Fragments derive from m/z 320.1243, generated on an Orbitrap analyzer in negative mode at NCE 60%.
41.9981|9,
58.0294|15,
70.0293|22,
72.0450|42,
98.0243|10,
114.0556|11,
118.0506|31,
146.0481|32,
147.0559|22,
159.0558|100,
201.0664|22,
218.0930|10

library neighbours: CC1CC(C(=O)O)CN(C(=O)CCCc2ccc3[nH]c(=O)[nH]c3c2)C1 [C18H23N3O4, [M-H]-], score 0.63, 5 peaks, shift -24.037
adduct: [M-H]-
formula: C15H19N3O5
fragments: 159.0558 C9H7N2O-; 146.0481 C8H6N2O-; 72.0450 C3H6NO-
diagnostic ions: 41.9981 = cyanate
groups: carboxylic acid, amide, alcohol, benzene ring, imidazole
smiles: CC(O)(CNC(=O)CCCc1ccc2[nH]c(=O)[nH]c2c1)C(=O)O
